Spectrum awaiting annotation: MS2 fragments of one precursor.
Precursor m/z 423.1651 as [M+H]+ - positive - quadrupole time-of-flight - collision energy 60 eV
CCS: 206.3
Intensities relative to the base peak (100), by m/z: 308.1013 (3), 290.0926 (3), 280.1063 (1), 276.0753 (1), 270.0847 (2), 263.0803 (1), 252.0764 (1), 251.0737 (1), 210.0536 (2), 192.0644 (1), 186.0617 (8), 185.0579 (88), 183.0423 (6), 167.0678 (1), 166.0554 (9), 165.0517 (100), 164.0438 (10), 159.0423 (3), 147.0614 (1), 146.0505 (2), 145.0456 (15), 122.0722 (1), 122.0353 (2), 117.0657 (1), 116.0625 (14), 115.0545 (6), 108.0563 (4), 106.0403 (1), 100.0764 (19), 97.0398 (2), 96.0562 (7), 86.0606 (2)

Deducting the [M+H]+ adduct from the precursor gives 423.1651 - 1.0073 = 422.1578 Da.
192 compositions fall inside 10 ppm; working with C20H21F3N4O3 (+3.0 ppm; RDBE 11).
Interpretation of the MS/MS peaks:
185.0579 C10H8F3+, loss of C10H14N4O3
183.0423 C10H6F3+, loss of C10H16N4O3
159.0423 C8H6F3+, loss of C12H16N4O3
115.0545 C9H7+, loss of C11H15F3N4O3
100.0764 C5H10NO+, loss of C15H12F3N3O2; methylene-morpholinium
96.0562 C4H6N3+, loss of C16H16F3NO3
Putative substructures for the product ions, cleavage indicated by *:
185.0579 *C1(c2cccc(C(F)(F)F)c2)CC1
183.0423 *C1(c2cccc(C(F)(F)F)c2)CC1
115.0545 *c1cccc(C2(*)CC2)c1
96.0562 *Cn1ccc(N*)n1
Assigned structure O=C(Cn1ccc(NC(=O)C2(c3cccc(C(F)(F)F)c3)CC2)n1)N1CCOCC1; molecular formula C20H21F3N4O3.
